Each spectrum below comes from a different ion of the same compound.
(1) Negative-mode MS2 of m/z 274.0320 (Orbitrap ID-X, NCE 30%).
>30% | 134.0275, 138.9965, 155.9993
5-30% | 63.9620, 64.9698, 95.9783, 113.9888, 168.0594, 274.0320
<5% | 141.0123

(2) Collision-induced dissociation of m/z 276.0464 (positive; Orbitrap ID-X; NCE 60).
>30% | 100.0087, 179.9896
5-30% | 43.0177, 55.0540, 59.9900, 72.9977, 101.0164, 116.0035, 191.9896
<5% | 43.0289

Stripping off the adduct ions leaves 275.0393 from 274.0320 as [M-H]-, 275.0391 from 276.0464 as [M+H]+.
Q: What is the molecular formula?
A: C9H13N3O3S2
Q: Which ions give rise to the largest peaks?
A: from the [M-H]- precursor, 138.9965 C5H3N2OS-; 134.0275 C4H8NO2S-; 95.9783 C3N2S-; 64.9698 HO2S-; 63.9620 O2S-
Q: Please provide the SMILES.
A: CC(=O)Nc1ncc(S(=O)(=O)NCC2CC2)s1
